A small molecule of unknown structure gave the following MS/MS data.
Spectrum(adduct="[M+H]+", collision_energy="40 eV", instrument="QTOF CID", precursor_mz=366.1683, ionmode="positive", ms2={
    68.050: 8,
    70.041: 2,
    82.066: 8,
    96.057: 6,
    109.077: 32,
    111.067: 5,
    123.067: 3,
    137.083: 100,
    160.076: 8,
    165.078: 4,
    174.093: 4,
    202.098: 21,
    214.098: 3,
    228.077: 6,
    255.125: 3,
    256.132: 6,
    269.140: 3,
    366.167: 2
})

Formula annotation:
C18H19N7O2
Tentative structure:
C1(c2nc(-c3cccc(N4CCCC4=O)c3)no2)Cn2cnnc2CN1C
